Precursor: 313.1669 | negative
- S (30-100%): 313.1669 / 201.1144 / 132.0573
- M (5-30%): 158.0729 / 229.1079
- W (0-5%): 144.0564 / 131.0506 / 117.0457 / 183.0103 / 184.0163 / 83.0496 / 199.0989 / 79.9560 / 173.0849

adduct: [M-H]-
formula: C17H22N4O2
fragments: 201.1144 C11H13N4-; 158.0729 C9H8N3-; 132.0573 C7H6N3-
name: 1-[4-(1H-1,3-benzodiazol-2-yl)piperazine-1-carbonyl]cyclopentan-1-ol
smiles: O=C(N1CCN(c2nc3ccccc3[nH]2)CC1)C1(O)CCCC1
instrument: Bruker timsTOF Pro 2
collision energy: stepped 20/40/60 eV
ccs: 187.4
